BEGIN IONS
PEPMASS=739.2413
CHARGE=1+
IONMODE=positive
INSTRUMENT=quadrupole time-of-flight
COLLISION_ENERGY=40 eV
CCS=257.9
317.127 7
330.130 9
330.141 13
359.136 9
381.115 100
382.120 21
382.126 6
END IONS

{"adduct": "[2M+Na]+", "neutral_mass": "358.1264", "formula": "C18H19FN4OS", "precursor_ion": "C36H38F2N8NaO2S2+", "rdbe": "11"}
